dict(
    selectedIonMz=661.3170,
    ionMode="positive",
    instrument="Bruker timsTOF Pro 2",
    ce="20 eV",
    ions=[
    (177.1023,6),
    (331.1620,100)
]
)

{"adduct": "[2M+H]+", "formula": "C19H20F2N2O", "fragments": "331.1620 C19H21F2N2O+, 177.1023 C10H13N2O+", "smiles": "c1cc2c(cc1NC(CC)c1cc(F)ccc1F)CCCC(=O)N2", "name": "7-{[1-(2,5-difluorophenyl)propyl]amino}-2,3,4,5-tetrahydro-1H-1-benzazepin-2-one"}
